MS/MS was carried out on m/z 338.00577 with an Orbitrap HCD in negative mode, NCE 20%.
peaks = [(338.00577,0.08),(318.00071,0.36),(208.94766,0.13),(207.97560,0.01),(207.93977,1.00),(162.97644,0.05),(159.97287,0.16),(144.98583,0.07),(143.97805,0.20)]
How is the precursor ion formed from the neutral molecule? [M-H]-. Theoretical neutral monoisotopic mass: 339.0144. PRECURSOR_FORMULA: C12H11ClF2NO4S-. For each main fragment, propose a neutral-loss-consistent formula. 318.00071 C12H10ClFNO4S-. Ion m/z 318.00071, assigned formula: C12H10ClFNO4S-. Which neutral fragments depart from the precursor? FH (hydrogen fluoride) to 318.00071. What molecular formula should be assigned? C12H12ClF2NO4S. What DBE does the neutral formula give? 6. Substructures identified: amide; sulfonamide; benzene ring; aryl fluoride; aryl chloride. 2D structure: O=C(NS(=O)(=O)c1c(Cl)ccc(F)c1F)C1CCCCO1.
